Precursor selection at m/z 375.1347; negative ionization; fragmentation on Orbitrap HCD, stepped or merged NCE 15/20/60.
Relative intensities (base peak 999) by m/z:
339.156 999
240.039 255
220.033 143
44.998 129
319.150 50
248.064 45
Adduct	[M+Cl]-
Neutral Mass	340.1650
Formula	C19H23F3O2
Groups	phenol, benzene ring, trifluoromethyl, long alkyl chain
Name	(E/Z)-E64FC26
Smiles	CCCCCCCCC=C1C=C(C(F)(F)F)c2cc(O)c(O)cc21
